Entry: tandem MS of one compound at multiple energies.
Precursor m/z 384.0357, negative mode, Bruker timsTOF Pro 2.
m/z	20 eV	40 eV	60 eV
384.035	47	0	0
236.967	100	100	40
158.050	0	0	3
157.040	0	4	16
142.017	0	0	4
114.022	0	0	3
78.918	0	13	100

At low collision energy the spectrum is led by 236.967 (C9H6BrN2O-); at high energy, 78.918 (Br-) takes over.
{"adduct": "[M-H]-", "fragments": "236.967 C9H6BrN2O-; 157.040 C9H5N2O-; 78.918 Br-", "formula": "C18H16BrN3O2", "name": "2-(6-bromo-4-oxo-3,4-dihydroquinazolin-2-yl)-N-(2-phenylethyl)acetamide", "smiles": "O=C(Cc1nc2ccc(Br)cc2c(=O)[nH]1)NCCc1ccccc1"}
